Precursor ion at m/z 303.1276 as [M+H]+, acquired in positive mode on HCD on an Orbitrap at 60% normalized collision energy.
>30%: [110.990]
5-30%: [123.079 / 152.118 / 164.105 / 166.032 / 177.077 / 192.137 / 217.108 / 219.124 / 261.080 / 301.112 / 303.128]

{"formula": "C15H18N4OS", "smiles": "Cc1nc(N2CCCC2)nc(C)c1NC(=O)c1cccs1"}
